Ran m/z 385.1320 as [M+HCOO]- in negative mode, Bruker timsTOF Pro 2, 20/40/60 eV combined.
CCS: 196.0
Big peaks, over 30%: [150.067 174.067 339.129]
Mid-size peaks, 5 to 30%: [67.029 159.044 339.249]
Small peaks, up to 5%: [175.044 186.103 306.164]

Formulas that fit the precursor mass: C18H17FN4O2 (+0.7 ppm), C7H20ClF3N8O2 (-3.5 ppm), C10H21F5N4OS (-5.4 ppm), C12H21F5O5 (+8.5 ppm), C15H21FN4O2S (-9.2 ppm); 60 CHNOPSFCl formulas within 10 ppm
Candidate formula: C18H17FN4O2
Which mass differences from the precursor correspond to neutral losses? CH2O2 (formic acid from the adduct) to 339.129
Which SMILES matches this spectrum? O=C(NCCc1coc(-c2ccc(F)cc2)n1)NCc1ccccn1
Known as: 3-{2-[2-(4-fluorophenyl)-1,3-oxazol-4-yl]ethyl}-1-[(pyridin-2-yl)methyl]urea
